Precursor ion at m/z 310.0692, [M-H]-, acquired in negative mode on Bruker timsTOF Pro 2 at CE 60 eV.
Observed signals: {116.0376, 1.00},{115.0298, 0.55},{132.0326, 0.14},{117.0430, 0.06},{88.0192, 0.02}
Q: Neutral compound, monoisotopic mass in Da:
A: 311.0762
Q: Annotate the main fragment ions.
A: 116.0376 C7H4N2-; 115.0298 C7H3N2-
Q: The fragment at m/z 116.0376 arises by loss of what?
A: C6H12NO2S2
Q: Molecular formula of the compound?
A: C13H17N3O2S2
Q: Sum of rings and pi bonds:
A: 7
Q: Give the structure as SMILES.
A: CC1SCCN(S(=O)(=O)c2c[nH]c3ncccc23)C1C
